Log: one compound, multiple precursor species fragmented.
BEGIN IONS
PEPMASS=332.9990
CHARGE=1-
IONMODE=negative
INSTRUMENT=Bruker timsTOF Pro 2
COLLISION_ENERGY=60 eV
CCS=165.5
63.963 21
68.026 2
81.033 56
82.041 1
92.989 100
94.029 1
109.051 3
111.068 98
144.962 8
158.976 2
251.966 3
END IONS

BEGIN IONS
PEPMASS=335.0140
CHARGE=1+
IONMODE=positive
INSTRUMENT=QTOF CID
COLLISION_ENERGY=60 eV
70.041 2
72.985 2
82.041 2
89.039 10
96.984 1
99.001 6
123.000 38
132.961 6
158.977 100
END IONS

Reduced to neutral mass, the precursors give 334.0063 from 332.9990 as [M-H]-, 334.0067 from 335.0140 as [M+H]+.
- From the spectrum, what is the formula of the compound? C11H12Cl2N4O2S
- Fragmentation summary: from the [M-H]- precursor, 251.966 C8H8Cl2NO2S-, 144.962 C6H3Cl2-, 111.068 C4H7N4-, 92.989 CH3NO2S-, 63.963 O2S-
- Compound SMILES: CN(Cc1nnc[nH]1)S(=O)(=O)Cc1ccc(Cl)c(Cl)c1
